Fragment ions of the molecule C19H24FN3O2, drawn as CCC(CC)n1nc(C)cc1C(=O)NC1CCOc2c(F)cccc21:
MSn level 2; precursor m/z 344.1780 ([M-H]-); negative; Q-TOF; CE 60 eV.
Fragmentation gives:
major [over 30%]: 81.045 [C4H5N2-]; 111.025 [C6H4FO-]; 136.021 [C7H3FNO-]; 138.035. moderate [5 to 30%]: 110.097. minor [up to 5%]: 108.081 [C7H10N-].
Collision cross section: 209.2
